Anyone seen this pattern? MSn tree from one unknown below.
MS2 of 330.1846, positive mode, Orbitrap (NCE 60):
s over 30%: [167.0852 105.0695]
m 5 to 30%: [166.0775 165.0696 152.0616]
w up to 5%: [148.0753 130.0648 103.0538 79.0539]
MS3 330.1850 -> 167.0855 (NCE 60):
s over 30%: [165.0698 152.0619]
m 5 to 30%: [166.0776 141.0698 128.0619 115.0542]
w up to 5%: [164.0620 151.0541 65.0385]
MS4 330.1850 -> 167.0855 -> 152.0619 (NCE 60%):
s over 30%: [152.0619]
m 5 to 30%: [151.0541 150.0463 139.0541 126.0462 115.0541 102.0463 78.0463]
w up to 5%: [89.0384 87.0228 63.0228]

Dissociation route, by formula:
C23H24NO+ -(C10H13NO)-> C13H11+ -(CH3)-> C12H8+
Identify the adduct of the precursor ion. [M+H]+. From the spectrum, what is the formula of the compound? C23H23NO. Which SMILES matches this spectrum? O=C(CC(c1ccccc1)c1ccccc1)NCCc1ccccc1.
